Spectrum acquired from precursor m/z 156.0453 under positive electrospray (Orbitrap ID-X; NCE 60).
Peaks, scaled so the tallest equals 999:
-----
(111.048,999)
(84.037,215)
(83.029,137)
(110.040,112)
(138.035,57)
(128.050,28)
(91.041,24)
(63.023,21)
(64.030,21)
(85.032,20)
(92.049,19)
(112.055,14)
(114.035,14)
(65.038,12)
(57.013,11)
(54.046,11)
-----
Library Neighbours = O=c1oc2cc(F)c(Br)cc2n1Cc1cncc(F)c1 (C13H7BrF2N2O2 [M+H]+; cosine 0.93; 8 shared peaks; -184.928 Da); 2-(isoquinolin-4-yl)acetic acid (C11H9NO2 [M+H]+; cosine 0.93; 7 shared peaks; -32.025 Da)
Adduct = [M+H]+
Formula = C7H6FNO2
Neutral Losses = H2O (water) to 138.035; CH2O2 (formic acid (or H2O + CO)) to 110.040
Smiles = O=C(O)Cc1cncc(F)c1
